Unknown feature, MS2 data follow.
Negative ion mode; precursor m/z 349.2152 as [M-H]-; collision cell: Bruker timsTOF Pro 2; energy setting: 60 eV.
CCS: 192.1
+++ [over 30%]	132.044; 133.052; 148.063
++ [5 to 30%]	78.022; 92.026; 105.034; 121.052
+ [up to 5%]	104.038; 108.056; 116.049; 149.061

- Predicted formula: C20H26N6
- Identity: 3-methyl-N-({2-[(3-methylpiperidin-1-yl)methyl]phenyl}methyl)-[1,2,4]triazolo[4,3-b]pyridazin-6-amine
- Structure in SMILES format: Cc1nnc2ccc(NCc3ccccc3CN3CCCC(C)C3)nn12
